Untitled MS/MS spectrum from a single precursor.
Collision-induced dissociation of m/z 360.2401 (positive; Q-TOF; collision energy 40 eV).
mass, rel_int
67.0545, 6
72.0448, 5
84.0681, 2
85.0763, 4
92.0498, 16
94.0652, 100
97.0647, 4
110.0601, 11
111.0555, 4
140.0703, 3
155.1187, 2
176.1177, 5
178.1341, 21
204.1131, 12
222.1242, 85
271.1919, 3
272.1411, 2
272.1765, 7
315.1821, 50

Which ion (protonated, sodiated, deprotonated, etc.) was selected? [M+H]+
Which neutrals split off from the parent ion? C2H7N (dimethylamine or ethylamine) to 315.1821
Which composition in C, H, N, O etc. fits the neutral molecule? C19H29N5O2
Substructures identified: amide; tertiary amine; urea; pyridine; piperidine; piperazine
Structure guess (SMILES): CN(C)C(=O)N1CCC(C(=O)N2CCN(Cc3cccnc3)CC2)CC1
